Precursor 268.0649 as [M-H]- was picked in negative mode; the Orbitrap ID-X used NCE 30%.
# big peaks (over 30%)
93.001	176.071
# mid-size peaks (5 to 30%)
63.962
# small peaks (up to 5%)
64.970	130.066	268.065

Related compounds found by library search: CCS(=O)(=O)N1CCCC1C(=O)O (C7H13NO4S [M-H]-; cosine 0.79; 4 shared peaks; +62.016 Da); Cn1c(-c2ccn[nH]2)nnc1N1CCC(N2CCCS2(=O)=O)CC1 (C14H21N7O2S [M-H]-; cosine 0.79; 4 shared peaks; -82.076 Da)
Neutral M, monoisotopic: 269.0722
Formula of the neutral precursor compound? C12H15NO4S
Elemental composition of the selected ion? C12H14NO4S-
Translate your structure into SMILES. CCS(=O)(=O)N1Cc2ccccc2CC1C(=O)O
Proper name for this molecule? 2-(ethanesulfonyl)-1,2,3,4-tetrahydroisoquinoline-3-carboxylic acid
